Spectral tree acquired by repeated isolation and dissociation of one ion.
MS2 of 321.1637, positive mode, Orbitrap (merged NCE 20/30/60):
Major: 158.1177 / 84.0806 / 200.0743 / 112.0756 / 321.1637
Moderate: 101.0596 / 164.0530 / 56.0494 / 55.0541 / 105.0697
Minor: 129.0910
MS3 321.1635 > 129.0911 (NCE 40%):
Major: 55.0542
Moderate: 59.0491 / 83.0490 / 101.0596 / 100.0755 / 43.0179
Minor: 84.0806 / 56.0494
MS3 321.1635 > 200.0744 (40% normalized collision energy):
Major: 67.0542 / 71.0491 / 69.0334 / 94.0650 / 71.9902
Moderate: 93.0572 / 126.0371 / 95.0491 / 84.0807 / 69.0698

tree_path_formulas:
C17H25N2O2S+ -(C10H12N2S)-> C7H13O2+
C17H25N2O2S+ -(C8H11N)-> C9H14NO2S+
Identify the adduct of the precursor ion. [M+H]+
Give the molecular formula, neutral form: C17H24N2O2S
Putative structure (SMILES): C1CCC(C(=O)OCC)CN1C(=S)Nc1cc(C)cc(C)c1
